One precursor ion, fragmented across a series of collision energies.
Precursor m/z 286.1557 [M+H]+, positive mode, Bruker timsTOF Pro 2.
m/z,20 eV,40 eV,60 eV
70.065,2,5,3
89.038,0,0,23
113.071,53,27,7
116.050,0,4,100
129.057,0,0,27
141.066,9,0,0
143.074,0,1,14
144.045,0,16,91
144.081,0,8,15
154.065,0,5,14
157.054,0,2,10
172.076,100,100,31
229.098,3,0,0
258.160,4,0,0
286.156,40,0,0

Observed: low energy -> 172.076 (C11H10NO+) base peak; high energy -> 116.050 (C8H6N+) base peak.
Question: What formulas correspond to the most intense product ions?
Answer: 172.076 C11H10NO+; 154.065 C11H8N+; 144.081 C10H10N+; 144.045 C9H6NO+; 143.074 C10H9N+; 129.057 C9H7N+; 116.050 C8H6N+; 113.071 C5H9N2O+
Question: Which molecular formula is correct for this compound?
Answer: C16H19N3O2
Question: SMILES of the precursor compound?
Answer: CCn1c(C(=O)N2CC(=O)NC(C)C2)cc2ccccc21
